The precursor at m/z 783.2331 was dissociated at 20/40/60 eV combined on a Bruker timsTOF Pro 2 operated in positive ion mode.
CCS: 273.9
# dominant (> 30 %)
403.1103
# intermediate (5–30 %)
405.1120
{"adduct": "[2M+Na]+", "formula": "C18H21FN2O4S", "rdbe": "9"}
